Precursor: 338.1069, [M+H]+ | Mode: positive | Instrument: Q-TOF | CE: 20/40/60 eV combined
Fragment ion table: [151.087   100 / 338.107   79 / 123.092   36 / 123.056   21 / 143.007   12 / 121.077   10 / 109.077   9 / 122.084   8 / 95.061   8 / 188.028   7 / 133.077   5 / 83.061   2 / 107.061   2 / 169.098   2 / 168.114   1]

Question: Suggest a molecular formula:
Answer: C16H17ClFN3O2
Question: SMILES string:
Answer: Cc1c[nH]c(C2(NC(=O)Cc3cccc(Cl)c3F)CCOC2)n1
